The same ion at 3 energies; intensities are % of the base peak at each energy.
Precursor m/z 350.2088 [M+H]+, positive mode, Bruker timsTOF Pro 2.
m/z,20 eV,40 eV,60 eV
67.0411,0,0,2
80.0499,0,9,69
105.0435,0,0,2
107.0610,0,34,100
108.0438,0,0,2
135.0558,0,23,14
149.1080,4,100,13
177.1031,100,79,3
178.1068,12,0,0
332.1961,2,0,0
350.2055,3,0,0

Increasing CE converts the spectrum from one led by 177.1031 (C10H13N2O+) to one led by 107.0610 (C6H7N2+).
fragments: 177.1031 C10H13N2O+; 149.1080 C9H13N2+; 135.0558 C7H7N2O+; 107.0610 C6H7N2+; 80.0499 C5H6N+
formula: C18H27N3O4
name: 3-[(5-cyclopropyl-1-propyl-1H-pyrazol-4-yl)formamido]-2-(oxan-4-yl)propanoic acid
smiles: CCCn1ncc(C(=O)NCC(C(=O)O)C2CCOCC2)c1C1CC1
